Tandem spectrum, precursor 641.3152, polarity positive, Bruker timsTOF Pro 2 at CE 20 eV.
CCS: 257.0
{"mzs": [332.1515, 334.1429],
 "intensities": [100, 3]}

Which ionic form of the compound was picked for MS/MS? [2M+Na]+. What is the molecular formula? C14H23N5OS. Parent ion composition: C28H46N10NaO2S2+. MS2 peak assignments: 332.1515 C14H23N5NaOS+.
